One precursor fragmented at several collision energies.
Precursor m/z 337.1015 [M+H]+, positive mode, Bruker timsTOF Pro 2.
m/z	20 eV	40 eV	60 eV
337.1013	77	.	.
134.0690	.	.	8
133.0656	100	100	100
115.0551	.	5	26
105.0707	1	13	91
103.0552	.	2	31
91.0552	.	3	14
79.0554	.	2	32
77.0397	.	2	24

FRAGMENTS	133.0656 C9H9O+; 115.0551 C9H7+; 105.0707 C8H9+; 103.0552 C8H7+; 91.0552 C7H7+; 79.0554 C6H7+; 77.0397 C6H5+
FORMULA	C19H16N2O2S
SMILES	O=C(Nc1nc(-c2ccccc2)cs1)C1OCCc2ccccc21
NAME	N-(4-phenyl-1,3-thiazol-2-yl)-3,4-dihydro-1H-2-benzopyran-1-carboxamide
